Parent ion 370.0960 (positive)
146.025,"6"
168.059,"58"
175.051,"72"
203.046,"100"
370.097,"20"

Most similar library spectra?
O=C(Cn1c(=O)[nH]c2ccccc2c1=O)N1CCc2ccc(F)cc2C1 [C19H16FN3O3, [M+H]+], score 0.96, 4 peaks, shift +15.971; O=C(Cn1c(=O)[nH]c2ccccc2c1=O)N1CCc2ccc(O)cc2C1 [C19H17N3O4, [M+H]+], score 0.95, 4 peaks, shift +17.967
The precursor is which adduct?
[M+H]+
Molecular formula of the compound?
C19H16ClN3O3
Top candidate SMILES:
C1CN(C(=O)Cn2c(=O)[nH]c3ccccc3c2=O)Cc2cccc(Cl)c21
Instrument:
Bruker timsTOF Pro 2
Which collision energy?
20 eV
CCS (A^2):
183.7
